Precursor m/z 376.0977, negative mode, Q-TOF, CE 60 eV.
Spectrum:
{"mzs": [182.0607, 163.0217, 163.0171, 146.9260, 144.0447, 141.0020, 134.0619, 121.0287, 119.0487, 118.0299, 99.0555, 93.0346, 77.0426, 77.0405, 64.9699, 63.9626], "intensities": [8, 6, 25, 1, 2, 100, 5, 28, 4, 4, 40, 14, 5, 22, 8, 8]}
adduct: [M-H]-
formula: C17H19N3O5S
smiles: C#CC1COCCN1C(=O)c1cccc(S(=O)(=O)N2CCNC(=O)C2)c1
name: 4-[3-(3-ethynylmorpholine-4-carbonyl)benzenesulfonyl]piperazin-2-one
